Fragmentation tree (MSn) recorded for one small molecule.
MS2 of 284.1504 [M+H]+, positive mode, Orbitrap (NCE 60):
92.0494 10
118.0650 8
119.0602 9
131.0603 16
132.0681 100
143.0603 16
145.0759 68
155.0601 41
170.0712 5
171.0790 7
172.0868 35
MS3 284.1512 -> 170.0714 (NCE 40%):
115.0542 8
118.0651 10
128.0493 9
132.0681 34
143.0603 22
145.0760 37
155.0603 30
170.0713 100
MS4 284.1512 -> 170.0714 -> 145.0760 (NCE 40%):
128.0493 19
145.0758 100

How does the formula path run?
C15H18N5O+ -(C5H10N2O)-> C10H8N3+
{"formula": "C15H17N5O", "smiles": "n1c(C(C)C)noc1CNc1ccccc1-n1cccn1"}
